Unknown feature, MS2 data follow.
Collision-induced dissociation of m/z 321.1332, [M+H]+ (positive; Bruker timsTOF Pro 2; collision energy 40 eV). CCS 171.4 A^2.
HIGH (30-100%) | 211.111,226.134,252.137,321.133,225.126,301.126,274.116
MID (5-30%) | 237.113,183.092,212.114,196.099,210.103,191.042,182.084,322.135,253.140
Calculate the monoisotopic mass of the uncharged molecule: 320.1249. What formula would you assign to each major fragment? 301.126 C16H15F2N4+, 252.137 C15H16N4+, 237.113 C14H13N4+. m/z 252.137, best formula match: C15H16N4+. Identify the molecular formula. C16H15F3N4. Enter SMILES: Cc1cc(N(C)C)n2nc(C(F)(F)F)c(-c3ccccc3)c2n1.
